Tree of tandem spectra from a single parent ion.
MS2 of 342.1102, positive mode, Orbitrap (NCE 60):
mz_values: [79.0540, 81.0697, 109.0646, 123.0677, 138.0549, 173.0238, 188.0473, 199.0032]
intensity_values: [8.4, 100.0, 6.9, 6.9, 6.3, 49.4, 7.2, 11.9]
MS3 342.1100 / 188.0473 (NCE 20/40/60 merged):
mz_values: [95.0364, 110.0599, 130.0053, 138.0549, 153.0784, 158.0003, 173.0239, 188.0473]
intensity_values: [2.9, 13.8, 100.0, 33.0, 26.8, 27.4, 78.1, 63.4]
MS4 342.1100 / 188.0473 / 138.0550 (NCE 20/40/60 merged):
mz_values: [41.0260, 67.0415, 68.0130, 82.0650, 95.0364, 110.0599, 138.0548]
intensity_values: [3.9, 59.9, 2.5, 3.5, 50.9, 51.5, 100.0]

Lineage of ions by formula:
C16H21ClNO5+, minus C8H10O3 gives C8H11ClNO2+, minus CH3Cl gives C7H8NO2+
ADDUCT: [M+H]+
FORMULA: C16H20ClNO5
SMILES: O(C)c1cc(Cl)c(OC)cc1NC(=O)C1CCCCC1C(=O)O
